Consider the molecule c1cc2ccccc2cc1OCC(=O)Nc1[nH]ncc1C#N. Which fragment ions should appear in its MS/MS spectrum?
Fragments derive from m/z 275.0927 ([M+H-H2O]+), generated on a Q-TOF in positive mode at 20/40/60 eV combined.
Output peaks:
119.0352 <35>;
127.0546 <55>;
128.0621 <30>;
129.0698 <35>;
140.0621 <31>;
182.0607 <48>;
247.0986 <45>;
275.0933 <100>
